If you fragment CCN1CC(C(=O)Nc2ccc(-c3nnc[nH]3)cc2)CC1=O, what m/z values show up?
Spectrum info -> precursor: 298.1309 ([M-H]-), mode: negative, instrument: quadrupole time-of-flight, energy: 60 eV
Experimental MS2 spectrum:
- 131.049 (100) <C9H7O->
- 117.046 (90)
- 159.068 (57) <C8H7N4->
- 131.061 (49)
- 158.059 (48)
- 185.049 (22) <C9H5N4O->
- 129.046 (16) <C8H5N2->
- 211.060 (11)
- 104.051 (10) <C7H6N->
- 168.045 (9) <C11H6NO->
- 170.073 (8)
- 130.054 (8)
- 183.057 (8) <C11H7N2O->
- 103.042 (6) <C7H5N->
- 169.042 (5)
- 211.085 (5)
- 90.035 (5) <C6H4N->
- 142.042 (4) <C8H4N3->
- 199.052 (4) <C11H7N2O2->
- 145.055 (4)
